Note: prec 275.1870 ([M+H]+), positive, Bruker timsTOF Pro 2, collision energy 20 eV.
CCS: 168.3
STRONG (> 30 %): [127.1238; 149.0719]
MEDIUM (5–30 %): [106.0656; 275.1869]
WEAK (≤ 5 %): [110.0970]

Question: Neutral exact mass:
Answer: 274.1794
Question: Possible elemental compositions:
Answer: C15H22N4O (+1.3 ppm), C12H23FN4O2 (-2.8 ppm), C13H27N2O2P (-4.7 ppm), C10H22F4N4 (+6.1 ppm); 8 CHNOPSFCl formulas within 10 ppm
Question: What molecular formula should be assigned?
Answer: C15H22N4O
Question: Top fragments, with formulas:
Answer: 149.0719 C8H9N2O+; 127.1238 C7H15N2+; 106.0656 C7H8N+
Question: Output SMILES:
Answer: Cc1cccc(CNC(=O)N2CC(N)C3(CCC3)C2)n1
